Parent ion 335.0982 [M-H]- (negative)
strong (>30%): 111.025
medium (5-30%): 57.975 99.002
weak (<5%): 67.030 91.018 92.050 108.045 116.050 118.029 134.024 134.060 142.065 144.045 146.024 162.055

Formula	C15H17FN4O2S
Smiles	Cc1nnc(N2CC(NC(=O)C(C)Oc3ccccc3F)C2)s1
Instrument	Orbitrap ID-X
Collision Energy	NCE 60
